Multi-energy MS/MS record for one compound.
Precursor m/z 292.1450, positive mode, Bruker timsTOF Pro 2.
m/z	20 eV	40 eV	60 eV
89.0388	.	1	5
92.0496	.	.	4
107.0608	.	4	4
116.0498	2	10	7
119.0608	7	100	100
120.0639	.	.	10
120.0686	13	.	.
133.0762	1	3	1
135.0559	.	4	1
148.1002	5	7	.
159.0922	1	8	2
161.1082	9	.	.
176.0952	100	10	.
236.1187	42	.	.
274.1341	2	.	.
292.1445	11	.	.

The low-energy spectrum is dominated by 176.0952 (C10H12N2O+), the high-energy spectrum by 119.0608 (C7H7N2+).
How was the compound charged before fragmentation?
[M+H]+
Exercise: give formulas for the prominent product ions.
236.1187 C15H14N3+; 176.0952 C10H12N2O+; 120.0686 C7H8N2+; 119.0608 C7H7N2+; 116.0498 C8H6N+
What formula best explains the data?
C18H17N3O
SMILES:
CC1CN(Cc2cccc(C#N)c2)c2ccccc2NC1=O
Name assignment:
3-[(3-methyl-4-oxo-2,3,4,5-tetrahydro-1H-1,5-benzodiazepin-1-yl)methyl]benzonitrile
